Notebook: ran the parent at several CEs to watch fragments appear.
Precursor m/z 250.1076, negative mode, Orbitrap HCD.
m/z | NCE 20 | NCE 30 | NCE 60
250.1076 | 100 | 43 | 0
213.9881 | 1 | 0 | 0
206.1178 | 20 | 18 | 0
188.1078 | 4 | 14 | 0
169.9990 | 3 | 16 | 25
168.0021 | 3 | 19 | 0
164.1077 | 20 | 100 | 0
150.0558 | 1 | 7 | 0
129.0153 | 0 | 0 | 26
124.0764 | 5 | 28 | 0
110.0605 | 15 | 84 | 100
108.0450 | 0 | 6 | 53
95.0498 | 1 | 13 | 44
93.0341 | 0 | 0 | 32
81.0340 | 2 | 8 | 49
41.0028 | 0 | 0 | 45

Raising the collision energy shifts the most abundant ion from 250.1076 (C13H16NO4-) to 110.0605 (C6H8NO-).
Adduct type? [M-H]-. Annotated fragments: 206.1178 C12H16NO2-; 188.1078 C12H14NO-; 164.1077 C10H14NO-; 124.0764 C7H10NO-; 110.0605 C6H8NO-; 108.0450 C6H6NO-; 95.0498 C6H7O-; 93.0341 C6H5O-. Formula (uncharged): C13H17NO4. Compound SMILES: Cc1cc(C)c(C(=O)N2CCCCC2C(=O)O)o1.
